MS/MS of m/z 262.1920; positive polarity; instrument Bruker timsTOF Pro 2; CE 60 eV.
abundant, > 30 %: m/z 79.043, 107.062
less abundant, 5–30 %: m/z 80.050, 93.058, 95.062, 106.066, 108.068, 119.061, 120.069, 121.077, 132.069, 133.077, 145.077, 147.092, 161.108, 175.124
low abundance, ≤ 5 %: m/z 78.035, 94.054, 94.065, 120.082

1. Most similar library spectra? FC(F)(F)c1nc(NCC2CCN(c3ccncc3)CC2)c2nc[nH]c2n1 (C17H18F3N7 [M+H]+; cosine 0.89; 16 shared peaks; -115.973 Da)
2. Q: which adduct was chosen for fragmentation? [M+H]+
3. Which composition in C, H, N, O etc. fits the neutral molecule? C15H23N3O
4. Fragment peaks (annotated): 133.077 C8H9N2+, 107.062 C6H7N2+, 79.043 C5H5N+
5. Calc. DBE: 6
6. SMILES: CCCC(=O)NCC1CCN(c2ccncc2)CC1
